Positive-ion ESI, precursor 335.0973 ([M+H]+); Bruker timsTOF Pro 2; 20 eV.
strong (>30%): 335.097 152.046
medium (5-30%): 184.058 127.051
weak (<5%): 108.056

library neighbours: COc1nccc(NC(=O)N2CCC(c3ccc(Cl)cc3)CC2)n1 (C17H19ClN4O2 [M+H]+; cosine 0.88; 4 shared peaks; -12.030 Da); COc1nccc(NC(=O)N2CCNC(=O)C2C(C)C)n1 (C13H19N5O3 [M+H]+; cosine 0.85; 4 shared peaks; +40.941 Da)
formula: C12H13F3N4O4
precursor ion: C12H14F3N4O4+
fragments: 184.058 C6H9F3NO2+, 152.046 C6H6N3O2+, 127.051 C5H7N2O2+
groups: carboxylic acid, methoxy, urea, pyrrolidine, pyrimidine, trifluoromethyl
smiles: COc1nccc(NC(=O)N2CC(C(=O)O)C(C(F)(F)F)C2)n1
name: (3S,4S)-1-[(2-methoxypyrimidin-4-yl)carbamoyl]-4-(trifluoromethyl)pyrrolidine-3-carboxylic acid
